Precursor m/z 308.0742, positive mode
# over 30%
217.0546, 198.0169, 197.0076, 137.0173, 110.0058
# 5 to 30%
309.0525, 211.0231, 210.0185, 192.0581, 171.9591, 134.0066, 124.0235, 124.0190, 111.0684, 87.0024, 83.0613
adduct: [M+H]+
formula: C11H13N7S2
precursor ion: C11H14N7S2+
smiles: C(CCc1nnn[nH]1)Sc1nnc(-c2cccs2)n1C
instrument: Bruker timsTOF Pro 2
collision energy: 40 eV
ccs: 168.5
